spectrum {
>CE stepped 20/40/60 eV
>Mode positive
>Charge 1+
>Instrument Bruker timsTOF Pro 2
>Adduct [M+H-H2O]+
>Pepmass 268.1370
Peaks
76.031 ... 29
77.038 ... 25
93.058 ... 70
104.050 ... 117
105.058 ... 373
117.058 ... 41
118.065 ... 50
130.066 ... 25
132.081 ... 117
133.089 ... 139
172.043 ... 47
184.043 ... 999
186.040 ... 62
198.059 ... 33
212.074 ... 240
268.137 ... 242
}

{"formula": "C14H23NO3S", "smiles": "CCC(C)C(C)(O)CNc1ccc(S(C)(=O)=O)cc1", "name": "1-[(4-methanesulfonylphenyl)amino]-2,3-dimethylpentan-2-ol"}
